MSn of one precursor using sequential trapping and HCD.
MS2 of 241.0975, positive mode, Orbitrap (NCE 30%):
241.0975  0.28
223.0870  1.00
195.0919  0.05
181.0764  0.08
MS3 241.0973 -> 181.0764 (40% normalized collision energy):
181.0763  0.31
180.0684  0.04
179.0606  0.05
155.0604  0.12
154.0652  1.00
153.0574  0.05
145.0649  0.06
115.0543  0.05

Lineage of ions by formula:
C14H13N2O2+ -(C2H4O2)-> C12H9N2+
Question: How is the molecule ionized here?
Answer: [M+H]+
Question: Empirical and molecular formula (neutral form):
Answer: C14H12N2O2
Question: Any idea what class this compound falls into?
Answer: Harmala alkaloids
Question: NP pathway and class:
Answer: Alkaloids > Tryptophan alkaloids > Carboline alkaloids
Question: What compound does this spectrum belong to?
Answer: 3-(9H-pyrido(3,4-b)indol-1-yl)propanoic acid
Question: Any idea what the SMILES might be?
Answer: c1cccc2[nH]c3c(CCC(=O)O)nccc3c12
